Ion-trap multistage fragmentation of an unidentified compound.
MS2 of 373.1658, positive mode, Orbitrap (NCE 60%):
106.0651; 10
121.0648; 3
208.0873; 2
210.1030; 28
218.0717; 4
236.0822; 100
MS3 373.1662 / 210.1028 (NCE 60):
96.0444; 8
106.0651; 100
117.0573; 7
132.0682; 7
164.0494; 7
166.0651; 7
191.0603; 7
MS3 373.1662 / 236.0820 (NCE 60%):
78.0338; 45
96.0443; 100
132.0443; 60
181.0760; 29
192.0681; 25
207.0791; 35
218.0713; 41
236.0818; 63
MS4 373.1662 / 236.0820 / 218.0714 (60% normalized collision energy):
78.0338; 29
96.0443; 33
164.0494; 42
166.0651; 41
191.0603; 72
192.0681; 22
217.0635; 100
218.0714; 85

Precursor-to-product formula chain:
C22H21N4O2+, minus C9H9NO2 gives C13H12N3+
C22H21N4O2+, minus C8H11NO gives C14H10N3O+, minus H2O gives C14H8N3+
ADDUCT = [M+H]+
FORMULA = C22H20N4O2
SMILES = COc1ccc(CNC(=O)Nc2ccccc2-c2cn3ccccc3n2)cc1
